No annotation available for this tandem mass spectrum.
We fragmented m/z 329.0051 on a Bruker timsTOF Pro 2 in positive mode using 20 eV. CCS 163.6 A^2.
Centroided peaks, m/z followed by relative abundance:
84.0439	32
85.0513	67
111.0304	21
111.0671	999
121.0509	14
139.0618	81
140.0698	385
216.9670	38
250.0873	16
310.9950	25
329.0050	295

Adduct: [M+H]+
Neutral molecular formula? C11H10BrFN4O2
Structural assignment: CC(Oc1ccc(F)cc1Br)C(=O)Nc1nnc[nH]1
